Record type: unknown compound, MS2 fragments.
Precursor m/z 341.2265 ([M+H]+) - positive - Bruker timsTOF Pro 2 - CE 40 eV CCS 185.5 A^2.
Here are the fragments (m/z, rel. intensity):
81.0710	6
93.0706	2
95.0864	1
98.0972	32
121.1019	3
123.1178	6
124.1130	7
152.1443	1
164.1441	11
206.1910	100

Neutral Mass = 340.2184
Precursor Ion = C18H33N2O2S+
Fragments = 206.1910 C14H24N+, 164.1441 C11H18N+, 124.1130 C8H14N+, 123.1178 C9H15+, 121.1019 C9H13+, 98.0972 C6H12N+, 81.0710 C6H9+
Formula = C18H32N2O2S
Rdbe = 4
Groups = tertiary amine; piperidine
Smiles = CC1=CCCC(C)C1CN1CCC(N2CCS(=O)(=O)CC2)CC1
